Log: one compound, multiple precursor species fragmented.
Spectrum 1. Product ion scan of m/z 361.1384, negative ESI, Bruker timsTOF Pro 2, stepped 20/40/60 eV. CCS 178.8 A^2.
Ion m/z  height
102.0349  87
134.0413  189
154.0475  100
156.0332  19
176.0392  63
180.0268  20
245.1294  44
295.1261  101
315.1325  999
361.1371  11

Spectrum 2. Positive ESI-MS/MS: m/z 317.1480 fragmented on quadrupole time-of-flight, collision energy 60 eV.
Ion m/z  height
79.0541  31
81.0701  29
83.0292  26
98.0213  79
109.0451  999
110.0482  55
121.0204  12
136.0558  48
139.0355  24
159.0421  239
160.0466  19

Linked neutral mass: 316.1402 from 361.1384 as [M+HCOO]-, 316.1407 from 317.1480 as [M+H]+
{"formula": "C15H19F3N2O2", "fragments": "from the [M+HCOO]- precursor, 315.1325 C15H18F3N2O2-, 295.1261 C15H17F2N2O2-, 154.0475 C8H6F2N-, 134.0413 C8H5FN-, 102.0349 C7H4N-", "smiles": "CC1(NC(=O)NC(c2ccccc2)C(F)(F)F)CCOCC1"}
